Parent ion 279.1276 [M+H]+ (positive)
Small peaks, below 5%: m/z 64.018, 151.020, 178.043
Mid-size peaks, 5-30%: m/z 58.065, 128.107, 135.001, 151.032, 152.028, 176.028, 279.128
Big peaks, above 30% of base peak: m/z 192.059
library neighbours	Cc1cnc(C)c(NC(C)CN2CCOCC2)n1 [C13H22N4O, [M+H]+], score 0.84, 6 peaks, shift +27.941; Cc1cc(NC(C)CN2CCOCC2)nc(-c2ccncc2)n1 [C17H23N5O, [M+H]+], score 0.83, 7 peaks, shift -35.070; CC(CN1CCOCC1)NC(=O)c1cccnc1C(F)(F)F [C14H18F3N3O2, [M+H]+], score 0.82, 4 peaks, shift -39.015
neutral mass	278.1201
candidate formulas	C13H24ClO2P (+0.3 ppm), C13H18N4OS (+0.7 ppm), C12H20ClFN2O2 (+2.1 ppm), C10H19FN4O2S (-3.4 ppm); 9 CHNOPSFCl formulas within 5 ppm
formula	C13H18N4OS
fragments	192.059 C9H10N3S+, 135.001 C6H3N2S+, 58.065 C3H8N+
groups	tertiary amine, morpholine, thiophene, pyrimidine
smiles	CC(CN1CCOCC1)Nc1ncnc2sccc12
instrument	Orbitrap ID-X, MSn scans merged into one pseudo-MS2
collision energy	stepped or merged NCE 20/30/40/60
